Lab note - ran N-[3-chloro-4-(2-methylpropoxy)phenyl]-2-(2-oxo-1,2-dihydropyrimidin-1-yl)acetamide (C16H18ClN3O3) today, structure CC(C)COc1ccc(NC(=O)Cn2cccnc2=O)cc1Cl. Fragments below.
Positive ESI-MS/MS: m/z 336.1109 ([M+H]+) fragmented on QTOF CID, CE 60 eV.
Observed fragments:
**>30%** 82.0289 / 90.0467 / 97.0398 / 109.0402 / 120.0448 / 121.0526 / 149.0480
**5-30%** 69.0085
Ion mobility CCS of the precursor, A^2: 189.4
